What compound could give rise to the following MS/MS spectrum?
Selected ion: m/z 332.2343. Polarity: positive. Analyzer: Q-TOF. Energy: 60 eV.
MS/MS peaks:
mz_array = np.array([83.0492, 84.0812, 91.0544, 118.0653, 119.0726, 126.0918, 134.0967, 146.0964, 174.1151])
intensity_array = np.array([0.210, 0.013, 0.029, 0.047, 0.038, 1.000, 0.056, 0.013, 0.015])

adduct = [M+H]+
precursor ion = C19H30N3O2+
formula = C19H29N3O2
rdbe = 7
smiles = CCC1(C(=O)NCCN2CCN(c3cccc(C)c3)CC2)COC1
